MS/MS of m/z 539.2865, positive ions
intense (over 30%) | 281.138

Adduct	[2M+Na]+
Formula	C14H18N4O
Fragments	281.138 C14H18N4NaO+
Instrument	Bruker timsTOF Pro 2
Collision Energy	60 eV
Ccs	230.4
